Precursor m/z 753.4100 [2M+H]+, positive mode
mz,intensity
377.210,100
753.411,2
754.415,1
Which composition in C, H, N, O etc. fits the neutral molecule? C21H24N6O
Formula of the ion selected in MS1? C42H49N12O2+
MS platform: Bruker timsTOF Pro 2
Which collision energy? 20 eV
Collision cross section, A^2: 266.0
